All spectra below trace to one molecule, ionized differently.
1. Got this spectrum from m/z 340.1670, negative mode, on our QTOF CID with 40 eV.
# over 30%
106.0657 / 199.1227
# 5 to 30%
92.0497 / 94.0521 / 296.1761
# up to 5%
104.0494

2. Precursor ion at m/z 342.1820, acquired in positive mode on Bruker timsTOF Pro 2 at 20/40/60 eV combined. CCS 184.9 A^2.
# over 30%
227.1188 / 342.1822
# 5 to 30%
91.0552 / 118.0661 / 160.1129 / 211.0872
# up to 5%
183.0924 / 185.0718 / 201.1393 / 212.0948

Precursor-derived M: 341.1743 from 340.1670 as [M-H]-; 341.1747 from 342.1820 as [M+H]+.
- MolecularFormula: C19H23N3O3
- Top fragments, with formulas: from the [M-H]- precursor, 296.1761 C18H22N3O-, 199.1227 C13H15N2-, 92.0497 C6H6N-
- Report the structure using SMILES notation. c1(-n2ncc(C(=O)N3CCC(C(=O)O)C3)c2C(C)C)ccc(C)cc1
